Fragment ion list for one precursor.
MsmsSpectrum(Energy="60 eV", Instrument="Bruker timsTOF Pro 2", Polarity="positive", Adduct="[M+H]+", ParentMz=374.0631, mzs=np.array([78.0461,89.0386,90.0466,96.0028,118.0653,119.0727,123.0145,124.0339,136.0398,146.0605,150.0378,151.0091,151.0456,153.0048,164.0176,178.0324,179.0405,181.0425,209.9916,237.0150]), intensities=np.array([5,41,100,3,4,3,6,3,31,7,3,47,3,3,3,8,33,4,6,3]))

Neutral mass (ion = [M+H]+): 374.0631 - 1.0073 = 373.0558 Da.
Taking C17H15N3O3S2 from the 150 candidates at 10 ppm (+0.9 ppm error, RDBE 12).
Subformula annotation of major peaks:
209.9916 C8H6N2OS2+, loss of C9H10NO2
151.0091 C7H5NOS+, loss of C10H11N2O2S
136.0398 C7H6NO2+, loss of C10H10N2OS2
90.0466 C7H6+, loss of C10H10N3O3S2
89.0386 C7H5+, loss of C10H11N3O3S2
Which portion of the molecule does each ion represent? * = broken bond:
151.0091 *SCc1cccc([N+](*)=O)c1
136.0398 *Cc1cccc([N+](=O)[O-])c1
90.0466 *Cc1cccc(*)c1
89.0386 *Cc1cccc(*)c1
Identified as O=c1[nH]c(SCc2cccc([N+](=O)[O-])c2)nc2sc3c(c12)CCCC3 (molecular formula C17H15N3O3S2).
